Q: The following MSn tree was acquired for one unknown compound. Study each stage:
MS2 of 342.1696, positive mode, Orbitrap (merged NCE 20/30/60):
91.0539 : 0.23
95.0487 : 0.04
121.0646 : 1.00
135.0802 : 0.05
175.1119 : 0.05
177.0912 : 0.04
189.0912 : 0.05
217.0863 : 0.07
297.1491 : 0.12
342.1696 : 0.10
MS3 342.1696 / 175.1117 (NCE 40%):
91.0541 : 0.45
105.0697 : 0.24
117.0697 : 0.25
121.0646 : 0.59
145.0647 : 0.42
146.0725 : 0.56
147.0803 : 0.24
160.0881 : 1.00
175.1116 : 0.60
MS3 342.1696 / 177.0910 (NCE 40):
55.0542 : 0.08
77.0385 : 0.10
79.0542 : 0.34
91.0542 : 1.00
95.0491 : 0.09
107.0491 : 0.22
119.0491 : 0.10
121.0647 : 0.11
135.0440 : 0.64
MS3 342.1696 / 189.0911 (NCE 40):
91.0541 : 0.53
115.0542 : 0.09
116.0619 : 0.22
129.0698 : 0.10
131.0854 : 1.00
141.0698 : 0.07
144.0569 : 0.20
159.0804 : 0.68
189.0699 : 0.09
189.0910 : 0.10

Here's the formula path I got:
C20H24NO4+, minus C9H11NO2 gives C11H13O2+
C20H24NO4+, minus C8H11NO2 gives C12H13O2+
- Adduct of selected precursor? [M+H]+
- MolecularFormula: C20H23NO4
- Give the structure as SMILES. COc1cccc(CNC(=O)COc2cccc3c2OC(C)(C)C3)c1
